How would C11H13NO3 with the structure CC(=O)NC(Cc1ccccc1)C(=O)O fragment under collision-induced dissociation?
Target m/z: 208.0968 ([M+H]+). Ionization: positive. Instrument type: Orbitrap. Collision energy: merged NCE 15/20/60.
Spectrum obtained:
small [0-5%]	92.0492 91.0540 [C7H7+] 79.0540 [C6H7+]
medium [5-30%]	162.0915 [C10H12NO+] 120.0443 93.0697 [C7H9+] 43.0178 [C2H3O+]
large [30-100%]	166.0865 [C9H12NO2+] 120.0807 [C8H10N+] 103.0540 [C8H7+]
